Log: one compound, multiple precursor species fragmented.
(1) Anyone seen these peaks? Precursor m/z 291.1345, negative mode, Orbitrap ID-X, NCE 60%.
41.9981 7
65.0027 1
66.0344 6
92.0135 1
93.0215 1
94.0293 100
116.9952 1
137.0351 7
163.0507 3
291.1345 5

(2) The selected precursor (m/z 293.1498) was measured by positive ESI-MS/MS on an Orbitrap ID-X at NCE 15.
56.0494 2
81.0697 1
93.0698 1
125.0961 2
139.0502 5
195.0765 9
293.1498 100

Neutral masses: 292.1418 from 291.1345 as [M-H]-; 292.1425 from 293.1498 as [M+H]+.
FORMULA: C15H20N2O4
FRAGMENTS: from the [M-H]- precursor, 137.0351 C6H5N2O2-, 94.0293 C5H4NO-, 66.0344 C4H4N-, 41.9981 CNO-
SMILES: O=C(NC1CCOC2(CCOCC2)C1)c1cncc(O)c1
